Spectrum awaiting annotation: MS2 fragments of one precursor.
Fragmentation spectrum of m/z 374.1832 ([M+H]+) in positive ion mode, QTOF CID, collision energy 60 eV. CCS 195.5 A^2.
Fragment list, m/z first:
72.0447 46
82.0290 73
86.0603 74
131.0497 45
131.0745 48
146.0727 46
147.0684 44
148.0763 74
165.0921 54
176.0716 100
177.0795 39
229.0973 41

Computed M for [M+H]+: 374.1832 - 1.0073 = 373.1759
Taking C18H23N5O4 from the 63 candidates at 10 ppm (+2.5 ppm error, RDBE 10).
With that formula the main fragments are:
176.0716 C10H10NO2+, loss of C8H14N4O2
165.0921 C10H13O2+, loss of C8H11N5O2
148.0763 C9H10NO+, loss of C9H14N4O3
147.0684 C7H7N4+, loss of C11H17NO4
131.0745 C9H9N+, loss of C9H15N4O4
131.0497 C9H7O+, loss of C9H17N5O3
86.0603 C4H8NO+, loss of C14H16N4O3
82.0290 C4H4NO+, loss of C14H20N4O3
72.0447 C3H6NO+, loss of C15H18N4O3
Fragment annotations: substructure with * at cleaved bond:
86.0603 *CC(=O)N(C)C
72.0447 *C(=O)N(C)C
Result: 2-[4-(6,7-dimethoxy-1,2,3,4-tetrahydroisoquinoline-2-carbonyl)-1H-1,2,3-triazol-1-yl]-N,N-dimethylacetamide | C18H23N5O4 | N(C)(C)C(=O)Cn1cc(C(=O)N2CCc3cc(OC)c(OC)cc3C2)nn1
